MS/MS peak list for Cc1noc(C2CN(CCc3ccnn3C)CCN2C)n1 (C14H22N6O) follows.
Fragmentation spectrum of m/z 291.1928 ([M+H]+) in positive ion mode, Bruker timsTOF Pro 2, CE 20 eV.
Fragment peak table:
Medium: 195.1246. Tall: 111.0921 207.1611.
